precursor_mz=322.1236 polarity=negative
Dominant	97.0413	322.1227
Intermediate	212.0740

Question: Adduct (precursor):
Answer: [M-H]-
Question: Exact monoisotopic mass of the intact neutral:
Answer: 323.1304
Question: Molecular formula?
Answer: C15H21N3O3S
Question: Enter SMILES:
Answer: Cc1noc(CCNS(=O)(=O)c2ccc(C(C)(C)C)cc2)n1
Question: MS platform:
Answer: Bruker timsTOF Pro 2
Question: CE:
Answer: 20 eV
Question: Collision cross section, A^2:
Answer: 185.7
